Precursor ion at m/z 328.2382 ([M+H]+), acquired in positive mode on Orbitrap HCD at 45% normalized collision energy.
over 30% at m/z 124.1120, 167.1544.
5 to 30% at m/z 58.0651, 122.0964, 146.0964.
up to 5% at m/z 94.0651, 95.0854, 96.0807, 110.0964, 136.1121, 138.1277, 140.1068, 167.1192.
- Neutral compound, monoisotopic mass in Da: 327.2311
- Precursor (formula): C20H30N3O+
- Annotate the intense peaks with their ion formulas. 167.1544 C10H19N2+; 124.1120 C8H14N+; 58.0651 C3H8N+
- Give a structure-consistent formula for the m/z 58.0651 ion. C3H8N+
- Name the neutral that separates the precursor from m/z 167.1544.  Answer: C10H11NO
- Give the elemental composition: C20H29N3O
- Hydrogen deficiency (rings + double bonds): 8
- Which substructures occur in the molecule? amide, tertiary amine, benzene ring, piperidine, pyrrolidine
- Compound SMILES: C12(CCCN(C)C1)CCN(CC(=O)Nc1ccc3c(c1)CCC3)C2
